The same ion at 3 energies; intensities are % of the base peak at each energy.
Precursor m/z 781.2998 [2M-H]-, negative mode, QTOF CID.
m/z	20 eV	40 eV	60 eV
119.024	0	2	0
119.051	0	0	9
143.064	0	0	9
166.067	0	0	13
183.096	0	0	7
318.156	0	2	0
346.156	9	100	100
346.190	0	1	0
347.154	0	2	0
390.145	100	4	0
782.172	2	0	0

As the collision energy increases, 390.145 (C22H20N3O4-) gives way to 346.156 (C21H20N3O2-) as the dominant ion.
fragments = 390.145 C22H20N3O4-, 346.156 C21H20N3O2-
formula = C22H21N3O4
smiles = CC1(c2ccccc2)CN(C(=O)c2cc(C(=O)O)nn2-c2ccccc2)CCO1
